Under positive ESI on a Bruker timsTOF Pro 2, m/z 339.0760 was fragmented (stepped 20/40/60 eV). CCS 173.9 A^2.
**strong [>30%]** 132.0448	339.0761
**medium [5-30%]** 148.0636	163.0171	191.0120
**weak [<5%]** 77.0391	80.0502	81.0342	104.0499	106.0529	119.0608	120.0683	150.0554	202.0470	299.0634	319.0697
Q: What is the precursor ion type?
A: [M+H]+
Q: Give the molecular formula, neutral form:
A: C16H10F4N2O2
Q: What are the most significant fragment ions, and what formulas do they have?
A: 319.0697 C16H10F3N2O2+, 191.0120 C8H3F4O+, 163.0171 C7H3F4+, 148.0636 C8H8N2O+, 132.0448 C8H6NO+
Q: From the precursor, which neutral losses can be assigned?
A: FH (hydrogen fluoride) to 319.0697
Q: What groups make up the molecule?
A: amide; benzene ring; trifluoromethyl; aryl fluoride
Q: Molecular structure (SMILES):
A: Cc1nc2ccc(NC(=O)c3ccc(F)cc3C(F)(F)F)cc2o1
